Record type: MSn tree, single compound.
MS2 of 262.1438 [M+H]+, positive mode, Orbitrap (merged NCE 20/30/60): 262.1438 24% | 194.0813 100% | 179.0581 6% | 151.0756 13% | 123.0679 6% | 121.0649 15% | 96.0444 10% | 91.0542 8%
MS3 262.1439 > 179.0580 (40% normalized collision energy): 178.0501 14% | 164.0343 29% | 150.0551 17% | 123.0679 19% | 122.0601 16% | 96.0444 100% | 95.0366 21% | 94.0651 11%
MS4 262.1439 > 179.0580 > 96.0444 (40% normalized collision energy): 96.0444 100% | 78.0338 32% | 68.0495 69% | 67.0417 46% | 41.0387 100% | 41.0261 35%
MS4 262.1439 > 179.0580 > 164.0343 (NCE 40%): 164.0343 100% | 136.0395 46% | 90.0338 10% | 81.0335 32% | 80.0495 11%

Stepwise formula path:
C15H20NO3+ -(C6H11)-> C9H9NO3+ -(CH3)-> C8H6NO3+
Question: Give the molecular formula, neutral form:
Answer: C15H19NO3
Question: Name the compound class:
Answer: Organoheterocyclic compounds > Isoindoles and derivatives > Isoindolines
Question: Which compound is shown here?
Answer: Zinnimidine
Question: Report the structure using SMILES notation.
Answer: COc1c(C)c(OCC=C(C)C)cc2c1CNC2=O
Question: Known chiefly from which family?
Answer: Pleosporaceae
